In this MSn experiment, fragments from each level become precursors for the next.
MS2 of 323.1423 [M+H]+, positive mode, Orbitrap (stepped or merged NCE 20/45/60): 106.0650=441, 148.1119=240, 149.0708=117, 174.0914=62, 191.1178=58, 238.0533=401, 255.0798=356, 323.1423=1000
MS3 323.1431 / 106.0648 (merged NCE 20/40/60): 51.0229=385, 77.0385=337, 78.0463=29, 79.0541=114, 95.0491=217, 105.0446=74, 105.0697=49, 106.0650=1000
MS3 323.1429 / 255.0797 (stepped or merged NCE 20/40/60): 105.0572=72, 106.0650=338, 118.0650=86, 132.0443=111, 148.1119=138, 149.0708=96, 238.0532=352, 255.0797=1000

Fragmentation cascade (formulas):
C16H23N2O3S+, minus C9H15NO3S gives C7H8N+
C16H23N2O3S+, minus C5H8 gives C11H15N2O3S+
formula	C16H22N2O3S
smiles	O=C(NC1CCCC1)c1ccc(N2CCCCS2(=O)=O)cc1
name	N-cyclopentyl-4-(1,1-dioxido-1,2-thiazinan-2-yl)benzamide
